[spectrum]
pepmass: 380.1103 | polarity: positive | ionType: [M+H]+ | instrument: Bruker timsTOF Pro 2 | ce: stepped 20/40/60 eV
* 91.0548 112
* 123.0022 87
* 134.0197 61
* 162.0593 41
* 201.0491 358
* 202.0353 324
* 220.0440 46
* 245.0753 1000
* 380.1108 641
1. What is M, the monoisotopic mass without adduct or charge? 379.1024
2. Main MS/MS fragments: 245.0753 C13H13N2OS+; 201.0491 C11H9N2S+; 162.0593 C6H12NO2S+; 123.0022 C5H3N2S+; 91.0548 C7H7+
3. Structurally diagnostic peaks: 91.0548 = benzyl/tropylium
4. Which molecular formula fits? C17H21N3O3S2
5. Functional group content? amide, tertiary amine, benzene ring, thiazole
6. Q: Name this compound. 2-benzyl-N-[2-(1,1-dioxo-1lambda6-thiomorpholin-4-yl)ethyl]-1,3-thiazole-4-carboxamide
7. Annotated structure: O=C(NCCN1CCS(=O)(=O)CC1)c1csc(Cc2ccccc2)n1
